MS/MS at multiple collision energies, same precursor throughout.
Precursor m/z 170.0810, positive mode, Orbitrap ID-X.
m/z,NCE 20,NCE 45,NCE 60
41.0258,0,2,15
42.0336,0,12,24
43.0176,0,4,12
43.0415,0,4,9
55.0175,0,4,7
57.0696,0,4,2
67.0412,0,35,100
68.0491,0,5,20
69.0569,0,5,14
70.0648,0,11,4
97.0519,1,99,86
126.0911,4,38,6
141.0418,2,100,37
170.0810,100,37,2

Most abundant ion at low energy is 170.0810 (C8H12NO3+); at high energy it is 67.0412 (C4H5N+).
{"adduct": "[M+H]+", "formula": "C8H11NO3", "smiles": "CCCc1nc(C)c(C(=O)O)o1", "name": "4-methyl-2-propyl-1,3-oxazole-5-carboxylic acid"}
